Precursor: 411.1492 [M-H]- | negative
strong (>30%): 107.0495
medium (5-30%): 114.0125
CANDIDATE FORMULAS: C16H31Cl2N4O2P (+0.7 ppm), C21H24N4O3S (-1.1 ppm), C15H30Cl2N6OS (-3.4 ppm); 78 CHNOPSFCl formulas within 5 ppm
FORMULA: C21H24N4O3S
SMILES: COc1ccc(CNC(=O)CSc2nnc(COc3ccccc3C)n2C)cc1
NAME: N-(4-methoxybenzyl)-2-({4-methyl-5-[(2-methylphenoxy)methyl]-4H-1,2,4-triazol-3-yl}sulfanyl)acetamide
INSTRUMENT: Orbitrap ID-X
COLLISION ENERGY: NCE 60%
